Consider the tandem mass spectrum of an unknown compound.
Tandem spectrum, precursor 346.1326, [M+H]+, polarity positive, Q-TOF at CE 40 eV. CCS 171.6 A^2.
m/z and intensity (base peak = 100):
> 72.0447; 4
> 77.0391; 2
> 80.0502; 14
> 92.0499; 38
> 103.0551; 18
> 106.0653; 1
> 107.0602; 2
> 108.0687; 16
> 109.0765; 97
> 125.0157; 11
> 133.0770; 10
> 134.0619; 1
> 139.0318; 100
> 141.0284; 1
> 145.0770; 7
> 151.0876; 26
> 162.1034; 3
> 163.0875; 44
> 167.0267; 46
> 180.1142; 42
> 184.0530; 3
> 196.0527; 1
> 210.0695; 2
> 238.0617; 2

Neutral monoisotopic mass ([M+H]+): 346.1326 - 1.0073 = 345.1253 Da
Mass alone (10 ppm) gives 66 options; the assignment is C18H20ClN3O2, error +2.7 ppm, RDBE 10.
Main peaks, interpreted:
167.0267 C9H8ClO+, loss of C9H13N3O
163.0875 C9H11N2O+, loss of C9H10ClNO
139.0318 C8H8Cl+, loss of C10H13N3O2
125.0157 C7H6Cl+, loss of C11H15N3O2; chlorobenzyl
109.0765 C6H9N2+, loss of C12H12ClNO2
108.0687 C6H8N2+, loss of C12H13ClNO2
103.0551 C8H7+, loss of C10H14ClN3O2
92.0499 C6H6N+, loss of C12H15ClN2O2
80.0502 C5H6N+, loss of C13H15ClN2O2
Proposed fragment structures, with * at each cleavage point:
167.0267 *C(=O)CCc1cccc(Cl)c1
163.0875 *CCC(=O)NCc1ccncc1
139.0318 *CCc1cccc(Cl)c1
125.0157 *Cc1cccc(Cl)c1
The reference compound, c1cc(CNC(=O)CCNC(=O)CCc2cccc(Cl)c2)ccn1, has the formula C18H20ClN3O2.
